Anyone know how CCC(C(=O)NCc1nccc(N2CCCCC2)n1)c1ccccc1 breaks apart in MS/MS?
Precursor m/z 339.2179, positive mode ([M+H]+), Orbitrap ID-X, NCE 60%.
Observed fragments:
{84.0804, 22%}, {86.0595, 4%}, {91.0538, 100%}, {105.0695, 12%}, {109.0632, 3%}, {114.0545, 2%}, {119.0851, 11%}, {164.1180, 7%}, {176.1180, 4%}, {177.1260, 17%},
{193.1447, 65%}
